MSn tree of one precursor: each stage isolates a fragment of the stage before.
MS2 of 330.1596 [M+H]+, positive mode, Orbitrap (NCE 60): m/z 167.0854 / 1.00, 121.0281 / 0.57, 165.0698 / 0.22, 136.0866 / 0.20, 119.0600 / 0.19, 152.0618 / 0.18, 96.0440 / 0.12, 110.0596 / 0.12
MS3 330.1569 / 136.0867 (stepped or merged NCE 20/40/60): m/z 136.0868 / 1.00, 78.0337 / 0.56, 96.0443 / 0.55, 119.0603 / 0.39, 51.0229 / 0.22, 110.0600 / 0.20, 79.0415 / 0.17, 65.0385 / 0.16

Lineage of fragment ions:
C21H20N3O+, minus C14H10O gives C7H10N3+
Composition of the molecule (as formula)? C21H19N3O
Structure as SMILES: CC(=NNC(=O)C(c1ccccc1)c1ccccc1)c1ccccn1
